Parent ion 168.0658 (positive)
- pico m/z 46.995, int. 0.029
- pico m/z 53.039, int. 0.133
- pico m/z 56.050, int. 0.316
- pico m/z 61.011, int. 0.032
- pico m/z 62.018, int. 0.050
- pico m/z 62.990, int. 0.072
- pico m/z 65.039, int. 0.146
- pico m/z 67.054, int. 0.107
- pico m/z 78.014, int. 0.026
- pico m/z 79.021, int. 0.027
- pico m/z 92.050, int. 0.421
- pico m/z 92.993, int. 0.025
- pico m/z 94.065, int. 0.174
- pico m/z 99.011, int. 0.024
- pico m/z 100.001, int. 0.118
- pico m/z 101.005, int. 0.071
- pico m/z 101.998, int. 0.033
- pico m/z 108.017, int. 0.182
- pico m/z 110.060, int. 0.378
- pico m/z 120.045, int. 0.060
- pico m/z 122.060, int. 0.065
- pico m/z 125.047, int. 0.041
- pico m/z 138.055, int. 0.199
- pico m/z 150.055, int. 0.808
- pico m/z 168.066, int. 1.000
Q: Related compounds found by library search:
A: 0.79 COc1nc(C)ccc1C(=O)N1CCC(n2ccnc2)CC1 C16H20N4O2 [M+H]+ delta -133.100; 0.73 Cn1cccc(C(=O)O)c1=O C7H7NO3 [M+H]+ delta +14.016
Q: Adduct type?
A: [M+H]+
Q: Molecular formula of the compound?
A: C8H9NO3
Q: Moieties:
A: carboxylic acid, pyridine
Q: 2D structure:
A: Cc1ccc(C(=O)O)c(=O)n1C
Q: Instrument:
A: Orbitrap ID-X
Q: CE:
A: 45% (normalized)
